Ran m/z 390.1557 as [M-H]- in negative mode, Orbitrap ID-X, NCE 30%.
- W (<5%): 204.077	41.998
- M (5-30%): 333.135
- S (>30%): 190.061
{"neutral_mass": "391.1644", "formula": "C21H21N5O3", "diagnostic_ions": "41.998 = cyanate", "smiles": "Cc1cc(C(=O)NCCc2c[nH]c3ccccc23)c2c(=O)n(C)c(=O)n(C)c2n1", "name": "N-[2-(1H-INDOL-3-YL)ETHYL]-1,3,7-TRIMETHYL-2,4-DIOXO-1H,2H,3H,4H-PYRIDO[2,3-D]PYRIMIDINE-5-CARBOXAMIDE"}
